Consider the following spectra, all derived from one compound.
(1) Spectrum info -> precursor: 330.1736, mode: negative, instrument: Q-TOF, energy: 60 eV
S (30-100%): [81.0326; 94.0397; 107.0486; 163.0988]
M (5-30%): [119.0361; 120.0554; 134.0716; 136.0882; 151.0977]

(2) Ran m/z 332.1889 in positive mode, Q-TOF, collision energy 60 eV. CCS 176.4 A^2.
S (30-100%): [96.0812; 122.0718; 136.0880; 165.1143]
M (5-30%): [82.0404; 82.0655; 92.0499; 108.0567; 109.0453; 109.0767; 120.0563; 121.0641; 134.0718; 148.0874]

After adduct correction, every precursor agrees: 331.1809 from 330.1736 as [M-H]-; 331.1816 from 332.1889 as [M+H]+.
FORMULA: C17H22FN5O
FRAGMENTS: from the [M-H]- precursor, 163.0988 C8H11N4-, 120.0554 C6H6N3-, 107.0486 C7H7O-, 94.0397 C4H4N3-, 81.0326 C5H5O-
SMILES: C1CCN(CC(=O)N(C)Cc2ccccc2F)C(c2nc[nH]n2)C1
NAME: N-[(2-fluorophenyl)methyl]-N-methyl-2-[2-(1H-1,2,4-triazol-3-yl)piperidin-1-yl]acetamide
